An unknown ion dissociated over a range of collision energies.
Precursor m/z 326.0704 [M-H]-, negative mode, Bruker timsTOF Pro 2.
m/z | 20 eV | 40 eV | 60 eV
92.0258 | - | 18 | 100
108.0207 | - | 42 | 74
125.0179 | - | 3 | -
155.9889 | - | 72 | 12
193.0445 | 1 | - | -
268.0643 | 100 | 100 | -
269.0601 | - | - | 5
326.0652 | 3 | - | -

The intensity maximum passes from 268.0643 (C12H14NO4S-) at low energy to 92.0258 (C6H4O-) at high energy.
{"formula": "C14H17NO6S", "smiles": "O=C(O)COc1ccc(S(=O)(=O)N2CCC23CCOC3)cc1", "name": "2-(4-{6-oxa-1-azaspiro[3.4]octane-1-sulfonyl}phenoxy)acetic acid"}
